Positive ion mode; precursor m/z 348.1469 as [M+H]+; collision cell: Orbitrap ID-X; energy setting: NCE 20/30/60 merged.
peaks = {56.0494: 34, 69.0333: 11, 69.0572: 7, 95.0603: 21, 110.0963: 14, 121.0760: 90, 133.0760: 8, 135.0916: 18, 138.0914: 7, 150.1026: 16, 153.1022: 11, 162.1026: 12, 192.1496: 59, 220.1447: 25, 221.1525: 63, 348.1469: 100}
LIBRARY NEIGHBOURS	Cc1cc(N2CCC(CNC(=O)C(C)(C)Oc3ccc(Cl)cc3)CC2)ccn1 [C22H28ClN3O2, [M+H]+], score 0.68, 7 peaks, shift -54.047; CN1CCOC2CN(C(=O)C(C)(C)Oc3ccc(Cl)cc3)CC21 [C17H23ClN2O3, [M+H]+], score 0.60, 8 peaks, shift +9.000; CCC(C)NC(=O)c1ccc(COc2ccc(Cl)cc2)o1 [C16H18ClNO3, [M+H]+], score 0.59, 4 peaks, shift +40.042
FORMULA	C18H22ClN3O2
SMILES	Cc1cnn(CC2CN(C(=O)C(C)(C)Oc3ccc(Cl)cc3)C2)c1
NAME	2-(4-chlorophenoxy)-2-methyl-1-{3-[(4-methyl-1H-pyrazol-1-yl)methyl]azetidin-1-yl}propan-1-one
